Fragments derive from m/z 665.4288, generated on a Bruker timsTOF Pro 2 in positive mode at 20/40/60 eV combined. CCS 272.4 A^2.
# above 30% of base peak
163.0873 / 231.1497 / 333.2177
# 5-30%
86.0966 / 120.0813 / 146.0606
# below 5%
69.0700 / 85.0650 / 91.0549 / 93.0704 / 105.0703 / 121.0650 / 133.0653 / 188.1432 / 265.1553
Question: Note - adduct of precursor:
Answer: [2M+H]+
Question: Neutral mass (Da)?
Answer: 332.2100
Question: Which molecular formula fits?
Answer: C19H28N2O3
Question: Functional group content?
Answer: urea; benzene ring
Question: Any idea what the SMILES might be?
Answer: CC(NC(=O)NCc1ccc(COC2CCOCC2)cc1)C1CC1
